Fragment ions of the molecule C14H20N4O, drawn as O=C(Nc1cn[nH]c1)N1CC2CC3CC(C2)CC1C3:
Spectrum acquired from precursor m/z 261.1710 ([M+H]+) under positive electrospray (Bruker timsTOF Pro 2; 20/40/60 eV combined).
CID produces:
w, below 5%:
67.054, 81.070 [C6H9+], 110.036 [C4H4N3O+], 121.102 [C9H13+], 133.102 [C10H13+]
m, 5-30%:
77.039, 79.055 [C6H7+], 91.055, 93.071 [C7H9+], 107.086 [C8H11+], 150.129 [C10H16N+], 152.144 [C10H18N+], 178.124 [C11H16NO+]
s, above 30% of base peak:
135.118 [C10H15+], 261.172 [C14H21N4O+]
Collision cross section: 164.3
